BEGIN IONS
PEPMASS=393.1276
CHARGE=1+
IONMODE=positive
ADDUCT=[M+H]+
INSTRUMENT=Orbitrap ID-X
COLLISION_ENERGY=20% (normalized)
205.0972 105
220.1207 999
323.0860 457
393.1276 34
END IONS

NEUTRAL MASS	392.1206
FORMULA	C19H21FN2O4S
FRAGMENTS	323.0860 C15H16FN2O3S+; 220.1207 C12H16N2O2+; 205.0972 C11H13N2O2+
SMILES	Cc1cc(F)ccc1S(=O)(=O)Nc1ccc2c(c1)N(C)C(=O)C(C)(C)CO2
